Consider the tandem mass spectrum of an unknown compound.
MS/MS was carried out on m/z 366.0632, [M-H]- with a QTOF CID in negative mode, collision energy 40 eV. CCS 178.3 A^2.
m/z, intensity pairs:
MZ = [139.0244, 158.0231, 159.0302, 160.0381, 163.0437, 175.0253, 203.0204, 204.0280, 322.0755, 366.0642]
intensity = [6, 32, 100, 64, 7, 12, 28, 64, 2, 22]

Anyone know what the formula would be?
C14H16F3NO5S
Please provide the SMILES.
O=C(O)c1cc(NS(=O)(=O)CCC2CCCO2)cc(C(F)(F)F)c1
